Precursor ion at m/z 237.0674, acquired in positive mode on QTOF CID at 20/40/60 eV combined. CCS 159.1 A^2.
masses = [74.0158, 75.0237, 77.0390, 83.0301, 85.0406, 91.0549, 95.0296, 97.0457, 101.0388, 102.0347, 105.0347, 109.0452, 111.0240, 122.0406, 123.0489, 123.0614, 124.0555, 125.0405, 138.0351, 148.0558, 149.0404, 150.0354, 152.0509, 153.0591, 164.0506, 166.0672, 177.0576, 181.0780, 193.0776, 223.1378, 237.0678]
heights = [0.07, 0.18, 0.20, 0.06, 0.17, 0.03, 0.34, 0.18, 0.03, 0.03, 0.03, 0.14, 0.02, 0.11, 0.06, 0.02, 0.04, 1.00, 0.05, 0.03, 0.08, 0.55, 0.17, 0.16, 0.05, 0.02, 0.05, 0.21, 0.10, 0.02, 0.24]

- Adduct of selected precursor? [M+H-CH3OH]+
- Molecular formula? C12H13FN2O4
- For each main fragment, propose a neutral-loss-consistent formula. 181.0780 C9H10FN2O+; 125.0405 C7H6FO+; 95.0296 C6H4F+
- The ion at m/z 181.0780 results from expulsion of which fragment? C2O2
- Is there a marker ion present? 109.0452 = fluorobenzyl; 77.0390 = phenyl
- DBE: 7
- What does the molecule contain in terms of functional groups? methoxy; benzene ring; aryl fluoride
- SMILES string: COCc1nn(CCOc2ccc(F)cc2)c(=O)o1
